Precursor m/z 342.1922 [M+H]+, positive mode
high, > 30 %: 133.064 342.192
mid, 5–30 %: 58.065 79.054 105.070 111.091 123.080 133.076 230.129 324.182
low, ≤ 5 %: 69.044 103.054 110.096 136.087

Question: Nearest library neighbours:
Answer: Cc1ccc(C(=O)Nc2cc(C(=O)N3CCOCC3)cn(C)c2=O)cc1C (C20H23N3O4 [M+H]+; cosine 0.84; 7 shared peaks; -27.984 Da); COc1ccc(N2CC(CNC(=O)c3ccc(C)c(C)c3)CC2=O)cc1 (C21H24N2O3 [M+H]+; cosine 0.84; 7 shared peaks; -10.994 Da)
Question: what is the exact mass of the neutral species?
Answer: 341.1852
Question: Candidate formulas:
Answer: C18H31NOS2 (+0.6 ppm), C18H23N5O2 (-0.7 ppm), C10H25ClFN9O (-1.6 ppm), C13H24ClN9 (+1.8 ppm); 15 CHNOPSFCl formulas within 5 ppm
Question: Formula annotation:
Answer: C18H23N5O2
Question: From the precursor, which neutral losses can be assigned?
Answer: H2O (water) to 324.182
Question: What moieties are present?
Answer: amide; methoxy; benzene ring; pyrrolidine
Question: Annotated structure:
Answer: CCc1ccc(C(=O)NCc2nc(OC)nc(N3CCCC3)n2)cc1
Question: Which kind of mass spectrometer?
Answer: Orbitrap ID-X
Question: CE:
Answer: merged NCE 20/30/45/60
